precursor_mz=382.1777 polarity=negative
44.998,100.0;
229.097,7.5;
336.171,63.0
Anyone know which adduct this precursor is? [M+HCOO]-
Exact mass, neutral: 337.1790
Formulas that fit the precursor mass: C15H26F3N3S (-1.4 ppm), C20H23N3O2 (+1.4 ppm), C12H27N5O4S (+3.3 ppm); 15 CHNOPSFCl formulas within 5 ppm
What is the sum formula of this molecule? C20H23N3O2
Translate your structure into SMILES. Cc1ccc(N2CCC(NC(=O)Nc3ccccc3C)C2=O)cc1C
Chemical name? 3-[1-(3,4-DIMETHYLPHENYL)-2-OXOPYRROLIDIN-3-YL]-1-(2-METHYLPHENYL)UREA
Which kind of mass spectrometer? Orbitrap ID-X
CE: NCE 15%
